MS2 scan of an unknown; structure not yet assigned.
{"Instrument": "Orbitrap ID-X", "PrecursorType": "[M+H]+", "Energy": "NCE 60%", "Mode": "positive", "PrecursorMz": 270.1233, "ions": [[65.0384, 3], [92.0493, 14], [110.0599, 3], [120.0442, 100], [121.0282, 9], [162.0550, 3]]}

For [M+H]+ the neutral molecule weighs 270.1233 - 1.0073 = 269.1160.
The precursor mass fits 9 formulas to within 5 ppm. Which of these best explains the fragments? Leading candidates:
C15H15N3O2 -1.5 ppm, 100%
C10H16ClN7 +1.7 ppm, 89%
C8H12FN9O +4.2 ppm, 91%
m/z 162.0550: C9H8NO2+ (C15H15N3O2); unassigned (C8H12FN9O).
Best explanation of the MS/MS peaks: C15H15N3O2 (-1.5 ppm, RDBE 10).
Taking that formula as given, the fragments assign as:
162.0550 C9H8NO2+, loss of C6H8N2
120.0442 C7H6NO+, loss of C8H10N2O
92.0493 C6H6N+, loss of C9H10N2O2
The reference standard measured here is Tacedinaline, C15H15N3O2, CC(=O)Nc1ccc(C(=O)Nc2ccccc2N)cc1.
